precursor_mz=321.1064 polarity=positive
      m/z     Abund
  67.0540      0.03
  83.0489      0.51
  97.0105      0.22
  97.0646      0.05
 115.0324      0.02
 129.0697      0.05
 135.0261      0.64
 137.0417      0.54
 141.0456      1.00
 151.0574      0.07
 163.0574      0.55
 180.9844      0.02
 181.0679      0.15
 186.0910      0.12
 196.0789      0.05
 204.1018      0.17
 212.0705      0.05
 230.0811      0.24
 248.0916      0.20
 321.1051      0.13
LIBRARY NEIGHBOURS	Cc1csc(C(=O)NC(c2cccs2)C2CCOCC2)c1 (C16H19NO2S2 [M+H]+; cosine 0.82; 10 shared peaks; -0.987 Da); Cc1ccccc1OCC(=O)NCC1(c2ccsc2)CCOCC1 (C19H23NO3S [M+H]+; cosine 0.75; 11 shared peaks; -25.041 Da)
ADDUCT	[M+H]+
FORMULA	C16H17FN2O2S
FRAGMENTS	163.0574 C10H11S+; 141.0456 C6H6FN2O+; 137.0417 C8H9S+; 135.0261 C8H7S+; 83.0489 C5H7O+
RDBE	9
SMILES	O=C(NC(c1cccs1)C1CCOCC1)c1cncc(F)c1
INSTRUMENT	Orbitrap ID-X
COLLISION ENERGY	NCE 30%
